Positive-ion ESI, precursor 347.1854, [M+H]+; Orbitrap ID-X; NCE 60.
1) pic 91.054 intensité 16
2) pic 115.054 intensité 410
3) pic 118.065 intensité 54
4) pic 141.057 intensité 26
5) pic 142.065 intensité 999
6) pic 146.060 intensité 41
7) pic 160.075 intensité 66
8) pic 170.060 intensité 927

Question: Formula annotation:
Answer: C21H22N4O
Question: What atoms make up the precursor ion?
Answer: C21H23N4O+
Question: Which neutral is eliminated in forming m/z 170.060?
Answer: C10H15N3
Question: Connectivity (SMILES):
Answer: O=C(c1ccc(-n2cccc2)cc1)N1C2CCC1CC(n1cccn1)C2
